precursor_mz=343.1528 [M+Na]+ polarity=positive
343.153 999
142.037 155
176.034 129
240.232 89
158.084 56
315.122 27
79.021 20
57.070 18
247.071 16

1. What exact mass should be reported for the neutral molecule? 320.1637
2. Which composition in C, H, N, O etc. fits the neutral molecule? C19H20N4O
3. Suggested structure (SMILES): O=C(NCC1(Cc2ccccc2)CCC1)c1nccn2ccnc12
4. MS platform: Orbitrap ID-X
5. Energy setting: merged NCE 20/45/60
